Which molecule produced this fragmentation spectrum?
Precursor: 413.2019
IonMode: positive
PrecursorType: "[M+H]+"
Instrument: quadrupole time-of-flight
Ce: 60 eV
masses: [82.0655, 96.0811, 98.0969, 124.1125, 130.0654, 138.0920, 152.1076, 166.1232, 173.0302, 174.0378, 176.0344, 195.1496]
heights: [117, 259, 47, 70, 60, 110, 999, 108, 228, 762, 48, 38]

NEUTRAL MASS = 412.1933
PRECURSOR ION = C22H29N4O2S+
FRAGMENTS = 174.0378 C10H8NS+; 173.0302 C10H7NS+; 166.1232 C10H16NO+; 152.1076 C9H14NO+; 138.0920 C8H12NO+; 124.1125 C8H14N+; 96.0811 C6H10N+; 82.0655 C5H8N+
FORMULA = C22H28N4O2S
RDBE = 11
GROUPS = amide, lactam, tertiary amine, benzene ring, piperidine, thiazole
SMILES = O=C(CN1CCC(N2CCCCC2=O)CC1)NC(c1ccccc1)c1nccs1
